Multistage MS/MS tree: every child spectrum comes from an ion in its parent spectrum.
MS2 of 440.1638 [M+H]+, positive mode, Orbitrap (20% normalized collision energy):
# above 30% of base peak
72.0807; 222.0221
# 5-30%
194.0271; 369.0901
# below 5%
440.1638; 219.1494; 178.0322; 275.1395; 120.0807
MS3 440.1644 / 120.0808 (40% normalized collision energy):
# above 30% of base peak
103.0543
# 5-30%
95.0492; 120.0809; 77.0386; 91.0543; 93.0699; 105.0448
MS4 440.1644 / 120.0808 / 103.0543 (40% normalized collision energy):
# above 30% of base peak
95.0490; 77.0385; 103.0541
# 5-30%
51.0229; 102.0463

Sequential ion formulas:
C23H26N3O4S+, minus C15H16N2O4S gives C8H10N+, minus H3N gives C8H7+
{"formula": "C23H25N3O4S", "smiles": "N1(C(=O)C(Cc2ccccc2)NC(=O)C(O)C(O)c2nc3ccccc3s2)CCCC1"}
